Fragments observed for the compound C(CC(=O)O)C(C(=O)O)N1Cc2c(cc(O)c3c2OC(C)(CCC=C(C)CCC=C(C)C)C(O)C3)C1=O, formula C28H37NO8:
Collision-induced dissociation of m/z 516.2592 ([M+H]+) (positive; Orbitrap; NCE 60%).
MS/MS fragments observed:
69.0699:15[C5H9+] 81.0698:11[C6H9+] 95.0856:8[C7H11+] 107.0855:9[C8H11+] 109.1012:6[C8H13+] 178.0501:14[C9H8NO3+] 188.0709:17[C11H10NO2+] 216.0659:100[C12H10NO3+] 217.0737:7[C12H11NO3+] 218.0814:15[C12H12NO3+] 270.1127:8[C16H16NO3+] 356.1854:6[C21H26NO4+]
